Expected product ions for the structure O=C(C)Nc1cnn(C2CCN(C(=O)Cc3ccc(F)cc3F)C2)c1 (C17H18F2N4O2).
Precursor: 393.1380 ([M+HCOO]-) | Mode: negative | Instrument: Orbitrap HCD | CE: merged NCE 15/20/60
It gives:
44.998 100
108.020 3
123.043 3
124.051 18
193.109 8
347.132 52
